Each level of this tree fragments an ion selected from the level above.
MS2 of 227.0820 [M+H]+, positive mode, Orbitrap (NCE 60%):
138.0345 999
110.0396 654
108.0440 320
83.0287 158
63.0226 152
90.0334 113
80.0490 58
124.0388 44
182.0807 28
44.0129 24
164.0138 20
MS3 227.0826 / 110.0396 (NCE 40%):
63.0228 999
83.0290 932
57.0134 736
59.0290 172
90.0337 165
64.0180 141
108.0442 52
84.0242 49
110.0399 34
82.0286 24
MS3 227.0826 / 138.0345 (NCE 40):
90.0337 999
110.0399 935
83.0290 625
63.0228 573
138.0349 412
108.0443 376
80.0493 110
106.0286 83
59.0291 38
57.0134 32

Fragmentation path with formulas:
C10H12FN2O3+, minus C4H7NO3 gives C6H5FN+
C10H12FN2O3+, minus C3H7NO2 gives C7H5FNO+
Which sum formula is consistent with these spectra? C10H11FN2O3
Q: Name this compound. 2-[(ethylcarbamoyl)amino]-6-fluorobenzoic acid
Top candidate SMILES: CCNC(=O)Nc1cccc(F)c1C(=O)O
